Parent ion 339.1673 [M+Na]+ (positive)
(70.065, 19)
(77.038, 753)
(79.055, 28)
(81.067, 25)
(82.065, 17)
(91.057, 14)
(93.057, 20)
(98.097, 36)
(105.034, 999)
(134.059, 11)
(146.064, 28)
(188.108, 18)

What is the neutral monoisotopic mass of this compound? 316.1787. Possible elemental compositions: C18H24N2O3 (-1.9 ppm), C14H20N8O (+6.6 ppm), C16H29O4P (-7.2 ppm), C8H25FN8O2S (-7.7 ppm); 25 CHNOPSFCl formulas within 10 ppm. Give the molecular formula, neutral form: C18H24N2O3. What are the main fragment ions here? 105.034 C7H5O+; 98.097 C6H12N+; 77.038 C6H5+. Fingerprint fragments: 105.034 = benzoyl, 77.038 = phenyl. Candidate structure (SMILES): COc1ccc(C(=O)NC2CCC(=O)NC2(C)C)cc1C1CC1. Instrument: Bruker timsTOF Pro 2. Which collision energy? 60 eV. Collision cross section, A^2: 190.4.
